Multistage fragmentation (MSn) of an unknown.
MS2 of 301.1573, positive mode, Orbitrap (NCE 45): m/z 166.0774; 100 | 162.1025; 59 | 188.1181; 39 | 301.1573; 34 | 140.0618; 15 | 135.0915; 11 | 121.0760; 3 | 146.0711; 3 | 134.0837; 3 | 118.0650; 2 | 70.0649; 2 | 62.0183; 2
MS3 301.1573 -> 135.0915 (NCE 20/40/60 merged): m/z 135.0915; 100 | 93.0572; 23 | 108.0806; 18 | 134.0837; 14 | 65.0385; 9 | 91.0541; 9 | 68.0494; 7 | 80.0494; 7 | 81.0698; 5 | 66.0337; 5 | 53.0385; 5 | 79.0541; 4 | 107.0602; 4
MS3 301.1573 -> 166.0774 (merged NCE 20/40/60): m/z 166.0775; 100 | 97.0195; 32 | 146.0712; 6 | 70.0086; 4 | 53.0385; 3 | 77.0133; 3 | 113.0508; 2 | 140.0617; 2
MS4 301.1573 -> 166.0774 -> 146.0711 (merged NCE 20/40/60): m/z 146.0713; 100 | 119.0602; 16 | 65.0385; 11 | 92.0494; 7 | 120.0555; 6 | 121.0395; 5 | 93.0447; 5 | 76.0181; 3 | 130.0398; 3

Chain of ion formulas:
C15H18FN6+ -(C7H9N3)-> C8H9FN3+ -(FH)-> C8H8N3+
{"adduct": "[M+H]+", "formula": "C15H17FN6", "smiles": "Fc1cncnc1N1CCN(c2cc(C3CC3)ncn2)CC1"}
